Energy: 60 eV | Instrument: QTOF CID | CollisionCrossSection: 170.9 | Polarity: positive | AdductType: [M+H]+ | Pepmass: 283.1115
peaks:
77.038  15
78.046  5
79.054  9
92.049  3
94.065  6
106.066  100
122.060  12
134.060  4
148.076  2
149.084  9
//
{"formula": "C13H18N2O3S", "diagnostic_ions": "77.038 = phenyl", "smiles": "CC(=O)N(C)c1ccc(S(=O)(=O)NC2(C)CC2)cc1"}
